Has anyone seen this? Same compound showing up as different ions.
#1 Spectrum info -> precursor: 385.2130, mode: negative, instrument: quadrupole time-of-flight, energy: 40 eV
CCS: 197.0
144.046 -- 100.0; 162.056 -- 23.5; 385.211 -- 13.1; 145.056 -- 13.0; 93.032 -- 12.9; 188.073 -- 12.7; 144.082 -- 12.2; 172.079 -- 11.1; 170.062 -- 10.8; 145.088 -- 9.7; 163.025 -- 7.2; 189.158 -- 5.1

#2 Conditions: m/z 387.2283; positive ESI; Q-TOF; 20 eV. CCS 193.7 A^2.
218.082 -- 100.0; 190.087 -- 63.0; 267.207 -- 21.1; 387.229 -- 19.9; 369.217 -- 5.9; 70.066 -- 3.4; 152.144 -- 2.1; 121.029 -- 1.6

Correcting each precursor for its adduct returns 386.2203 from 385.2130 as [M-H]-, 386.2210 from 387.2283 as [M+H]+.
Q: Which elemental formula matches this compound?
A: C22H30N2O4
Q: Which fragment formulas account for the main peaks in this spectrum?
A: from the [M-H]- precursor, 188.073 C11H10NO2-, 172.079 C11H10NO-, 162.056 C9H8NO2-, 144.082 C10H10N-, 144.046 C9H6NO-
Q: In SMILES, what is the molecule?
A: CC1(C)CN(C(=O)C2CCCN2C(=O)c2ccccc2O)CC2(CCCC2)O1
Q: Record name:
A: 2-(2-{7,7-dimethyl-6-oxa-9-azaspiro[4.5]decane-9-carbonyl}pyrrolidine-1-carbonyl)phenol
